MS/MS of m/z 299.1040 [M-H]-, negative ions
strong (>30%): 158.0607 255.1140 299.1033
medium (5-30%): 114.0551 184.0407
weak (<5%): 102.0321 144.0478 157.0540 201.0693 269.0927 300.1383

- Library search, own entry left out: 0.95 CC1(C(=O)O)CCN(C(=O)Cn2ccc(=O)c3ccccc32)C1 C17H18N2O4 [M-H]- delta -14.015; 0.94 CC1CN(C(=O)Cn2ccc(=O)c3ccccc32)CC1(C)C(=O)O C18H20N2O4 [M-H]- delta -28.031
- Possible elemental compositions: C16H16N2O4 (+0.9 ppm), C9H13F5N6 (-3.0 ppm), C15H21ClO4 (-5.2 ppm), C16H17ClN4 (-9.7 ppm), C12H12N8O2 (+9.8 ppm); 43 CHNOPSFCl formulas within 10 ppm
- what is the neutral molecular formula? C16H16N2O4
- Output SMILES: O=C(O)C1CCN(C(=O)Cn2ccc(=O)c3ccccc32)C1
- Which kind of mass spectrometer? Bruker timsTOF Pro 2
- CE: 20 eV
- Collision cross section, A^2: 180.0
